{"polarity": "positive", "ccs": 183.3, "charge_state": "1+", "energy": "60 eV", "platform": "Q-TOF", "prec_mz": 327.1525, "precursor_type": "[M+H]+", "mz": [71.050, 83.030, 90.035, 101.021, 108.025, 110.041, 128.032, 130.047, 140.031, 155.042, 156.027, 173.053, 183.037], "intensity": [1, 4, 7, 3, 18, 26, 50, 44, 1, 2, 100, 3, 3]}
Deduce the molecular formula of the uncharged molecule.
C16H20F2N2O3
Can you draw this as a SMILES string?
CC(C)CNC(=O)c1cc(F)c(NC(=O)C2CCCO2)c(F)c1
